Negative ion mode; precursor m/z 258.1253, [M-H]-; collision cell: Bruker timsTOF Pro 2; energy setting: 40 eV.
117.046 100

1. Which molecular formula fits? C14H17N3O2
2. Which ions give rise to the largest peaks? 117.046 C7H5N2-
3. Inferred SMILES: O=C(NC1CCCCC1O)c1nc2ccccc2[nH]1
4. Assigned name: N-(2-hydroxycyclohexyl)-1H-1,3-benzodiazole-2-carboxamide
